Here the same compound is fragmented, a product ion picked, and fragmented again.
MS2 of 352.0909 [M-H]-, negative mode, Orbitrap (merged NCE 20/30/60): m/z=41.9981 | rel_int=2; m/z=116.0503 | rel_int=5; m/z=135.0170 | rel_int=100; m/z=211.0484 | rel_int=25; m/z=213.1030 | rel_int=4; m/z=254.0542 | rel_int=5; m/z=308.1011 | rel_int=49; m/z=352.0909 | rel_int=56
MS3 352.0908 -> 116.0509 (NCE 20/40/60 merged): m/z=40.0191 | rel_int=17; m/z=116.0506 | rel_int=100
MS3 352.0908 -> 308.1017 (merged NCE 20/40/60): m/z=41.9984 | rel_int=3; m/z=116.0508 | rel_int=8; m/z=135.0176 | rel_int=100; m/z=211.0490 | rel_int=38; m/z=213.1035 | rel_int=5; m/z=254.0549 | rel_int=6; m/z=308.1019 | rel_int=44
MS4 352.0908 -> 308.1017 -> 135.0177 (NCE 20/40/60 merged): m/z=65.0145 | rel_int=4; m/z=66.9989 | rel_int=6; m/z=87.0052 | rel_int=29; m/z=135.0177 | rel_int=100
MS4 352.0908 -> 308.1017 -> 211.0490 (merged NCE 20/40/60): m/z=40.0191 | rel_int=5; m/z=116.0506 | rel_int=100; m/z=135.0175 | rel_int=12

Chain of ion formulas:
C16H13F3N3O3- -(C8H7F3N2O3)-> C8H6N-
C16H13F3N3O3- -(CO2)-> C15H13F3N3O- -(C11H11NO)-> C4H2F3N2-
C16H13F3N3O3- -(CO2)-> C15H13F3N3O- -(C5H7NO)-> C10H6F3N2-
FORMULA	C16H14F3N3O3
SMILES	c1(C(=O)N2CCC(C(=O)O)C2)cccc(-n2ccc(C(F)(F)F)n2)c1
